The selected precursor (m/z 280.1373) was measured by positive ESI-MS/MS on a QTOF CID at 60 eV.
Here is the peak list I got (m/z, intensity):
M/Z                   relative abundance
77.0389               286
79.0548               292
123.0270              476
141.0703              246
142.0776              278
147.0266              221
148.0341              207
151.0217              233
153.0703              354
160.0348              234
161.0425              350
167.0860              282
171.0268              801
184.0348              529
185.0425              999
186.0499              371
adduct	[M+H]+
formula	C15H21NO2S
groups	amide; alcohol; thioether; benzene ring
smiles	Cc1ccc(SC2CCCC2)c(C(=O)NCCO)c1
